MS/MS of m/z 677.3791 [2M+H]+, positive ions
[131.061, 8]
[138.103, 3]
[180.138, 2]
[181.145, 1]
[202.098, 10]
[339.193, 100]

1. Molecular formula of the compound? C18H22N6O
2. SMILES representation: C(C(=O)N1CCn2c(C(C)C)nnc2C1C)n1ncc2ccccc21
3. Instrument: Bruker timsTOF Pro 2
4. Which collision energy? 20/40/60 eV combined
5. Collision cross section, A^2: 253.1
